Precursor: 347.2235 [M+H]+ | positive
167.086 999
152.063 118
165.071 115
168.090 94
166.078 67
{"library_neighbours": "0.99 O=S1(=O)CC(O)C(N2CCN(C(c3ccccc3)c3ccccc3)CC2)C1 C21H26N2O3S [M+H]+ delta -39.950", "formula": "C22H26N4", "rdbe": "12", "smiles": "c1ccc(C(NCCc2nnc3n2CCCCC3)c2ccccc2)cc1", "instrument": "Bruker timsTOF Pro 2", "collision_energy": "40 eV", "ccs": "187.5"}
